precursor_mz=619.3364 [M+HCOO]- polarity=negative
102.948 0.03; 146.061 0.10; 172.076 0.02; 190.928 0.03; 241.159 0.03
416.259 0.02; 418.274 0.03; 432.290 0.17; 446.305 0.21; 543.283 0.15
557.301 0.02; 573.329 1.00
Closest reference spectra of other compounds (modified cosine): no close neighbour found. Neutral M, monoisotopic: 574.3382. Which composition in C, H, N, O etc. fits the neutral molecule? C33H45F3N2O3. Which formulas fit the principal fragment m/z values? 573.329 C33H44F3N2O3-; 446.305 C28H39F3N-; 432.290 C27H37F3N-; 146.061 C9H8NO-. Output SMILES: CC1(C)CCC2(C(=O)NCC(F)(F)F)CCC3(C)C(C(=O)CC4C5(C)C=C(C#N)C(=O)C(C)(C)C5CCC43C)C2C1. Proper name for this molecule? CDDO-dhTFEA. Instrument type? Orbitrap ID-X. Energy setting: stepped or merged NCE 15/20/60.
